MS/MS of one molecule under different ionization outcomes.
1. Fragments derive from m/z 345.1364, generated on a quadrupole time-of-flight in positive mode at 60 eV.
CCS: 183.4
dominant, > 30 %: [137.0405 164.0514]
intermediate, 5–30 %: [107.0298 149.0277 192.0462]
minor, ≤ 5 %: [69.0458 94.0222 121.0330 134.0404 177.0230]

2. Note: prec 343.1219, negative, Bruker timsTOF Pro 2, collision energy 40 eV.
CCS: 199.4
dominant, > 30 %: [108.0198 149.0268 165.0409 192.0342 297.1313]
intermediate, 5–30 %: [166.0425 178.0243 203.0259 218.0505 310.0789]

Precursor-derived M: 344.1291 from 345.1364 as [M+H]+; 344.1292 from 343.1219 as [M-H]-.
{"formula": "C17H17FN4O3", "fragments": "from the [M+H]+ precursor, 192.0462 C10H7FNO2+; 164.0514 C9H7FNO+; 134.0404 C8H5FN+", "smiles": "COc1ccc(F)c2[nH]c(C(=O)NC3CC(O)C3n3cccn3)cc12"}
